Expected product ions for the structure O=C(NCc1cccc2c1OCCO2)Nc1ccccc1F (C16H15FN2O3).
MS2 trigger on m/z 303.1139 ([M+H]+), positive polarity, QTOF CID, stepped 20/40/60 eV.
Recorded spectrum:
77.039;152  91.054;63  93.070;38  103.055;59  105.034;86  107.049;22  121.065;33  149.060;999  167.062;30  303.114;35
CCS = 166.4
